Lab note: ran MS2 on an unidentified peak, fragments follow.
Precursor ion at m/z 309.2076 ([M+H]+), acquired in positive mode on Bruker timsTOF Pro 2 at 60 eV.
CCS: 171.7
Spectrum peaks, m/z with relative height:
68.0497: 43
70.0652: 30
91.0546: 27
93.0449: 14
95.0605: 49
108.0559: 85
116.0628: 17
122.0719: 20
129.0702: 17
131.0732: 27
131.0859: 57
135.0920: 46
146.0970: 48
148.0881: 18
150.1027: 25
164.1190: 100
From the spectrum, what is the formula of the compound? C19H24N4. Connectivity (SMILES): Cc1ccc2c(c1)CCC2NCc1cnc(N2CCCC2)nc1.
